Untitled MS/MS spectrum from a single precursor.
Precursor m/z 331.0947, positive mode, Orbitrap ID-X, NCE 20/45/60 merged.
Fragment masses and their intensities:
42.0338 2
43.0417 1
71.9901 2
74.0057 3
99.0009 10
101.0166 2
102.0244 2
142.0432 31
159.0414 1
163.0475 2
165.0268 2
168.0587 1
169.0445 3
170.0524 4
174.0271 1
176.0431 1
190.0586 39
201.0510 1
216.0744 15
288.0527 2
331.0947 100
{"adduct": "[M+H]+", "formula": "C12H13F3N6S", "smiles": "Cc1nnc(N2CCN(c3nccc(C(F)(F)F)n3)CC2)s1"}
